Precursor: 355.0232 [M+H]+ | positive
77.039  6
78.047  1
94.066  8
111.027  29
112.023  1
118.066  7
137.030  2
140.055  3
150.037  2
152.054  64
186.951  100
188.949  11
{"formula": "C13H15BrN4OS", "smiles": "Cc1nc(C2CCCN2C(=O)c2nn(C)cc2Br)cs1", "name": "4-[1-(4-bromo-1-methyl-1H-pyrazole-3-carbonyl)pyrrolidin-2-yl]-2-methyl-1,3-thiazole", "instrument": "Bruker timsTOF Pro 2", "collision_energy": "40 eV", "ccs": "169.7"}
